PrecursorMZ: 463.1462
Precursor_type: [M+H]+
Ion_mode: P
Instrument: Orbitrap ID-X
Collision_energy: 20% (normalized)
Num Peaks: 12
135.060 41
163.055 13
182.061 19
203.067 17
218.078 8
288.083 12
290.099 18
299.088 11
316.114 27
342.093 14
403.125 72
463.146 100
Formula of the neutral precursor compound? C26H20F2N2O4
Tentative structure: COC(=O)C1NC(c2ccc(F)cc2)(c2ccc(F)cc2)C2C(=O)N(c3ccccc3)C(=O)C12
Assigned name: methyl 3,3-bis(4-fluorophenyl)-4,6-dioxo-5-phenyloctahydropyrrolo[3,4-c]pyrrole-1-carboxylate
